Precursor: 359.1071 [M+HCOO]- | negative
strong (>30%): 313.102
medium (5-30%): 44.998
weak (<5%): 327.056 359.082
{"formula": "C17H18N2O2S", "fragments": "313.102 C17H17N2O2S-", "smiles": "O=C(Cc1ccc(NC(=O)C2CC2)cc1)NCc1cccs1", "instrument": "Orbitrap ID-X", "collision_energy": "NCE 15%"}
